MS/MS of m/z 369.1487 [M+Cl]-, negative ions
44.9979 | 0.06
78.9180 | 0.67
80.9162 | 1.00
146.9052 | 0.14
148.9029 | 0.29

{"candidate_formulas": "C20H22N4O (-0.2 ppm), C20H30S2 (+1.2 ppm), C14H27ClF4N2 (-1.8 ppm), C17H28F2O2S (+4.5 ppm); 16 CHNOPSFCl formulas within 5 ppm", "formula": "C20H22N4O", "instrument": "Orbitrap ID-X, MSn scans merged into one pseudo-MS2", "collision_energy": "merged NCE 15/20/40/60"}
